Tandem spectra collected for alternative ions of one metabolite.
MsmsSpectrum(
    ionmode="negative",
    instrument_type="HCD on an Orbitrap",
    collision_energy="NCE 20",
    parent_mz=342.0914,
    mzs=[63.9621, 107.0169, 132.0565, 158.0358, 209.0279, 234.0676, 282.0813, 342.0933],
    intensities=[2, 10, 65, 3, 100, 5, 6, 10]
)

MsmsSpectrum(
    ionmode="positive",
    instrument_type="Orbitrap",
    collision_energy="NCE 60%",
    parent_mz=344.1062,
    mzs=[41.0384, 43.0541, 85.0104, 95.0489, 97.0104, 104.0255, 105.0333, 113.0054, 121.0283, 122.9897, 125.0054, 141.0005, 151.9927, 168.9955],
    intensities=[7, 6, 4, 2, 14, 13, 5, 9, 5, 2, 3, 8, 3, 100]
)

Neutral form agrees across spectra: 343.0987 from 342.0914 as [M-H]-; 343.0989 from 344.1062 as [M+H]+.
Formula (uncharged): C17H17N3O3S
Which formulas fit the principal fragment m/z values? from the [M+H]+ precursor, 168.9955 C7H5O3S+; 141.0005 C6H5O2S+; 113.0054 C5H5OS+; 104.0255 C7H4O+; 97.0104 C5H5S+
What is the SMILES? CCCS(=O)(=O)c1ccccc1C(=O)Nc1nc2ccccc2[nH]1
